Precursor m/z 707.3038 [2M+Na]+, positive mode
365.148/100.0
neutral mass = 342.1580
formula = C19H22N2O4
instrument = Bruker timsTOF Pro 2
collision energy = 40 eV
ccs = 272.9
